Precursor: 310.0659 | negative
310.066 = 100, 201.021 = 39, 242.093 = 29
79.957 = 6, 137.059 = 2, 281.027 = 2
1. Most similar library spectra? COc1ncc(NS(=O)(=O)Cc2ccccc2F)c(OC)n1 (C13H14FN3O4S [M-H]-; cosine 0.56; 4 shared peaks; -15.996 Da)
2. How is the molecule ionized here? [M-H]-
3. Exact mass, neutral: 311.0740
4. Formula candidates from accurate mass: C6H17ClF2N5O3P (+2.0 ppm), C13H14FN3O3S (-2.6 ppm), C15H18ClNO2S (-4.8 ppm); 30 CHNOPSFCl formulas within 5 ppm
5. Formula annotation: C13H14FN3O3S
6. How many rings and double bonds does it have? 8
7. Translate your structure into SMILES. CCOc1ncc(NS(=O)(=O)Cc2ccccc2F)cn1
8. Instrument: Orbitrap ID-X
9. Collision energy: NCE 20%
